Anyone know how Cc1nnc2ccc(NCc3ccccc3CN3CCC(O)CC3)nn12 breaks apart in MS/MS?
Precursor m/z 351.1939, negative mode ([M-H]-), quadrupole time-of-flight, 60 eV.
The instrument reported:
+++ (> 30 %): 132.047,133.051 [C6H5N4-],148.063 [C6H6N5-]. ++ (5–30 %): 89.016,105.034,106.041,121.052 [C5H5N4-],132.042.
Collision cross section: 190.7
